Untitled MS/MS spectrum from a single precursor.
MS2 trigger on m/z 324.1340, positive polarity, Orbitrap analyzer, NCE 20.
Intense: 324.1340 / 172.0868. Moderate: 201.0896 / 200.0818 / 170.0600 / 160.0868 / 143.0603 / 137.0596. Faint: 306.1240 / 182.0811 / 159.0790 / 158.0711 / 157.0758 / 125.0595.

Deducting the [M+H]+ adduct from the precursor gives 324.1340 - 1.0073 = 323.1267 Da.
Of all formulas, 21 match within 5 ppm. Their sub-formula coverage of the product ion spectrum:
C18H17N3O3 -0.8 ppm, 100%
C12H18N7O2P +2.4 ppm, 96%
C15H18FN3O4 -4.4 ppm, 100%
Tied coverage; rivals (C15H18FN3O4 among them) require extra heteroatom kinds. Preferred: C18H17N3O3, -0.8 ppm, RDBE 12.
The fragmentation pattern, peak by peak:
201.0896 C11H11N3O+, loss of C7H7O2
200.0818 C11H10N3O+, loss of C7H8O2
172.0868 C10H10N3+, loss of C8H8O3
160.0868 C9H10N3+, loss of C9H8O3
143.0603 C9H7N2+, loss of C9H11NO3
137.0596 C8H9O2+, loss of C10H9N3O
125.0595 C7H9O2+, loss of C11H9N3O
Interpreted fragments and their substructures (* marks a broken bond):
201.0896 *CC(=O)NN=Cc1c[nH]c2ccccc12
200.0818 *CC(=O)NN=Cc1c[nH]c2ccccc12
160.0868 *NN=Cc1c[nH]c2ccccc12
143.0603 *N=Cc1c[nH]c2ccccc12
Taken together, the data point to N'-[(E)-1H-indol-3-ylmethylidene]-2-(2-methoxyphenoxy)acetohydrazide (C18H17N3O3; COc1ccccc1OCC(=O)NN=Cc1c[nH]c2ccccc12).
